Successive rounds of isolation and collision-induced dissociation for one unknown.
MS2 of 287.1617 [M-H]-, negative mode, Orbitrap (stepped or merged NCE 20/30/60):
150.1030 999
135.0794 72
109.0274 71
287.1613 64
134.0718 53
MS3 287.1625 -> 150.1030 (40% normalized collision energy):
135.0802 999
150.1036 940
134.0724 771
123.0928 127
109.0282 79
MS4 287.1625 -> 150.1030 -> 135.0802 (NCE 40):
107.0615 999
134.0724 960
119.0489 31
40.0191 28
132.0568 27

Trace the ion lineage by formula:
C14H19N6O- -(C6H7N3O)-> C8H12N3- -(CH3)-> C7H9N3-
- Empirical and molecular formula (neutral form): C14H20N6O
- Any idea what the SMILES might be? Cn1cc(CNC(=O)Nc2cnc(C(C)(C)C)nc2)cn1
